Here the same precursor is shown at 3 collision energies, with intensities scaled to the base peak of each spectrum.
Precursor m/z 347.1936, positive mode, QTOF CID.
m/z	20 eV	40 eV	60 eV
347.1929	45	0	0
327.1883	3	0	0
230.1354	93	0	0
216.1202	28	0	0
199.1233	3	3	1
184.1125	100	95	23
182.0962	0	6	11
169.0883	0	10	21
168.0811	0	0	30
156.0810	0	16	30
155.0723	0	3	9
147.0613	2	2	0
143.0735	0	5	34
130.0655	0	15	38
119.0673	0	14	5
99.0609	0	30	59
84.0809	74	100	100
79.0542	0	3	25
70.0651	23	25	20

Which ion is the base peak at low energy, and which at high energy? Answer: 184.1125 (C13H14N+) and 84.0809 (C5H10N+), respectively.
Question: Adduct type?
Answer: [M+H]+
Question: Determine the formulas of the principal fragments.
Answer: 230.1354 C12H18F2NO+, 216.1202 C11H16F2NO+, 184.1125 C13H14N+, 182.0962 C13H12N+, 169.0883 C12H11N+, 168.0811 C12H10N+, 156.0810 C11H10N+, 143.0735 C10H9N+
Question: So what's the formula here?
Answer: C20H24F2N2O
Question: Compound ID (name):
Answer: 2-[1-(3,3-difluorocyclohexanecarbonyl)piperidin-2-yl]-1H-indole
Question: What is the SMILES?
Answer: c1ccc2cc(C3CCCCN3C(=O)C3CCCC(F)(F)C3)[nH]c2c1
